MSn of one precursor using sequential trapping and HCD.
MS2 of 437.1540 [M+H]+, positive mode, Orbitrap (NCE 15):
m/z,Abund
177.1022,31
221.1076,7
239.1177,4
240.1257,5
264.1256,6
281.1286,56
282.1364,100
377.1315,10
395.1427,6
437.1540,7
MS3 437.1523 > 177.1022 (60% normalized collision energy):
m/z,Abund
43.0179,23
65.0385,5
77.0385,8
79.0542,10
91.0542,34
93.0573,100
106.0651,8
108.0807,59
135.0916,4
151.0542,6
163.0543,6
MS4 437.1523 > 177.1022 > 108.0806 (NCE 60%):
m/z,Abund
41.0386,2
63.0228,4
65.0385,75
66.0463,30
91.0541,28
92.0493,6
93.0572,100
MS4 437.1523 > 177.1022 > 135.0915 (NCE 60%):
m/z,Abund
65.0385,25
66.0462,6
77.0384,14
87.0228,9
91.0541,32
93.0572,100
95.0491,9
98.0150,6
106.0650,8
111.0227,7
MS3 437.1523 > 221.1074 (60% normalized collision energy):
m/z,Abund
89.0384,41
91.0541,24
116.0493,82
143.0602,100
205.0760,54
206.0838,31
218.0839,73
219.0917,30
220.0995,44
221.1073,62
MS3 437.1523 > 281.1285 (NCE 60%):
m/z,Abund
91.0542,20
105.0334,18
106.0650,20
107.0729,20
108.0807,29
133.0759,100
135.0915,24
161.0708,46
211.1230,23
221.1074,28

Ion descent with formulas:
C24H25N2O4S+ -(C14H12O3S)-> C10H13N2O+ -(C3H3NO)-> C7H10N+
C24H25N2O4S+ -(C14H12O3S)-> C10H13N2O+ -(C2H2O)-> C8H11N2+
C24H25N2O4S+ -(C9H12O4S)-> C15H13N2+
C24H25N2O4S+ -(C7H8O2S)-> C17H17N2O2+
formula: C24H24N2O4S
smiles: CC(=O)Nc1ccc(C)cc1N(CC(=O)c1ccccc1)S(=O)(=O)c1ccc(C)cc1
